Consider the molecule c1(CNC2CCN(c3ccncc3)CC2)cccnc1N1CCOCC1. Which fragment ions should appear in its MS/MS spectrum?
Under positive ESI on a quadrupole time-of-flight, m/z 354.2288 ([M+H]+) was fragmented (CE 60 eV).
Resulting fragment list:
79.043 7 C5H5N+
80.049 8 C5H6N+
85.053 6
92.050 57 C6H6N+
94.067 5 C6H8N+
106.066 7 C7H8N+
107.061 57 C6H7N2+
108.081 6
119.061 8 C7H7N2+
120.082 5 C8H10N+
121.077 100 C7H9N2+
131.061 10 C8H7N2+
133.077 41 C8H9N2+
147.093 16 C9H11N2+
148.088 15 C8H10N3+
149.072 35 C8H9N2O+
149.108 20 C9H13N2+
159.092 6 C10H11N2+
176.119 23 C10H14N3+
177.103 12 C10H13N2O+
